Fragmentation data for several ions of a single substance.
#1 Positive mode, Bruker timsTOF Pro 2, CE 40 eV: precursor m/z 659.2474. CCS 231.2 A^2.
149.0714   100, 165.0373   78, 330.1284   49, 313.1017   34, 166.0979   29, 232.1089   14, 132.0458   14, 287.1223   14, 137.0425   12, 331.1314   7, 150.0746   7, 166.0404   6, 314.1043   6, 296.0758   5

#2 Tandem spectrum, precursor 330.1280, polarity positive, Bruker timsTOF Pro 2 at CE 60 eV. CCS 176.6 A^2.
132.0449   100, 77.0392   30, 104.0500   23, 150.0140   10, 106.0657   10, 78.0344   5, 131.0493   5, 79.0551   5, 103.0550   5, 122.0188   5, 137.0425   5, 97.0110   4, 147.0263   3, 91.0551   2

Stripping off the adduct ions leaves 329.1201 from 659.2474 as [2M+H]+; 329.1207 from 330.1280 as [M+H]+.
Molecular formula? C17H19N3O2S. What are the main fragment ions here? from the [M+H]+ precursor, 132.0449 C8H6NO+; 106.0657 C7H8N+; 104.0500 C7H6N+; 78.0344 C5H4N+; 77.0392 C6H5+. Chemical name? N-{[3-(carbamoylamino)phenyl]methyl}-2-(5-methylthiophen-2-yl)cyclopropane-1-carboxamide. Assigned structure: Cc1ccc(C2CC2C(=O)NCc2cccc(NC(N)=O)c2)s1.
